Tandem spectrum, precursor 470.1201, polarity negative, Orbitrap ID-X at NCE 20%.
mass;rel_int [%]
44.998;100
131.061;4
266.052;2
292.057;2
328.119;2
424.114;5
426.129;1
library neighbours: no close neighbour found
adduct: [M+HCOO]-
candidate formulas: C15H26ClFN5O2PS (+0.4 ppm), C20H14F3N7O (+1.7 ppm), C16H19F4N3O6 (+2.1 ppm), C13H27Cl2F2N5O2S (-2.7 ppm), C10H29ClN7O3PS2 (+4.6 ppm); 110 CHNOPSFCl formulas within 5 ppm
formula: C20H14F3N7O
fragments: 424.114 C20H13F3N7O-
smiles: Cc1ccc(-n2nnnc2-c2cnc(-c3ccc(C(N)=O)cc3)nc2C(F)(F)F)cc1
name: 4-[5-[1-(4-methylphenyl)-1H-tetraazol-5-yl]-4-(trifluoromethyl)-2-pyrimidinyl]benzamide
